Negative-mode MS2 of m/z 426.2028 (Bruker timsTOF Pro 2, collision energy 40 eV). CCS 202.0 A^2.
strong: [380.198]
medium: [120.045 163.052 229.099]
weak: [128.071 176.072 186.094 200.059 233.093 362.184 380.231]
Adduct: [M+HCOO]-
Formula: C22H27N3O3
Smiles: CCC(NC(=O)c1cccc(C(N)=O)c1)C1CN(Cc2ccccc2)CCO1
